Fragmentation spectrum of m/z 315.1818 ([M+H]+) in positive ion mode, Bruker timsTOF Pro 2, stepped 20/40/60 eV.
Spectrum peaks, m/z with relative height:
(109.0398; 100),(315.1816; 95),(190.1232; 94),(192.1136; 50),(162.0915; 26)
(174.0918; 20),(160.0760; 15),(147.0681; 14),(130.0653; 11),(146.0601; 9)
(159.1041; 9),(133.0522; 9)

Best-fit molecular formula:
C17H22N4O2
Formula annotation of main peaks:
192.1136 C10H14N3O+; 190.1232 C12H16NO+; 109.0398 C5H5N2O+
Structural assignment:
COc1ccccc1N1CCCC(NC(=O)c2cnn(C)c2)C1
Chemical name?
N-[1-(2-methoxyphenyl)piperidin-3-yl]-1-methyl-1H-pyrazole-4-carboxamide
